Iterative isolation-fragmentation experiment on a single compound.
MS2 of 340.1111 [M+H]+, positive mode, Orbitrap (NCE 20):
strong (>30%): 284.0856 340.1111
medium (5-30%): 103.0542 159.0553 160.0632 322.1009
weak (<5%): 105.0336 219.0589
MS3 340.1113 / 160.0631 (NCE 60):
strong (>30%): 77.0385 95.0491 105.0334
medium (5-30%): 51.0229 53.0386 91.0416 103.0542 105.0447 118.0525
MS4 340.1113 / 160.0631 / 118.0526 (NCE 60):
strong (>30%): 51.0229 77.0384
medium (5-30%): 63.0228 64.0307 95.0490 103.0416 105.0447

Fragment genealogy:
C18H18N3O2S+, minus C9H10NOS gives C9H8N2O+, minus C2H2O gives C7H6N2+
{"formula": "C18H17N3O2S", "smiles": "CCC(=O)Nc1ccc(SCc2nnc(-c3ccccc3)o2)cc1", "name": "N-(4-{[(5-PHENYL-1,3,4-OXADIAZOL-2-YL)METHYL]SULFANYL}PHENYL)PROPANAMIDE"}
